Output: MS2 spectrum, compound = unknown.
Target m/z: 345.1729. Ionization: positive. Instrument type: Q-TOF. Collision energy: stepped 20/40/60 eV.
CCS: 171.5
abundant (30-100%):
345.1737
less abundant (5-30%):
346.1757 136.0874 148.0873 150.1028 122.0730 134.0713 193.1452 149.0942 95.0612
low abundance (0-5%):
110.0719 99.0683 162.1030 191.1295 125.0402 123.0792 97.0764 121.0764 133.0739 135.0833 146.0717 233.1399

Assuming [M+H]+, subtracting the adduct gives 345.1729 - 1.0073 = 344.1656 Da for the neutral.
formula_candidates=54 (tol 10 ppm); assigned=C18H21FN4O2; error=+2.2 ppm; rdbe=10
Annotated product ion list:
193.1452 C10H17N4+, loss of C8H5FO2
191.1295 C10H15N4+, loss of C8H7FO2
162.1030 C9H12N3+, loss of C9H10FNO2
150.1028 C8H12N3+, loss of C10H10FNO2
148.0873 C8H10N3+, loss of C10H12FNO2
136.0874 C7H10N3+, loss of C11H12FNO2
134.0713 C7H8N3+, loss of C11H14FNO2
Which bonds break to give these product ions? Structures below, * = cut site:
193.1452 *N1CCCN(c2ccc(C)nn2)CC1
191.1295 *N1CCCN(c2ccc(C)nn2)CC1
Conclusion: 2-(2-fluorophenoxy)-1-[4-(6-methylpyridazin-3-yl)-1,4-diazepan-1-yl]ethan-1-one, C18H21FN4O2, Cc1ccc(N2CCCN(C(=O)COc3ccccc3F)CC2)nn1.
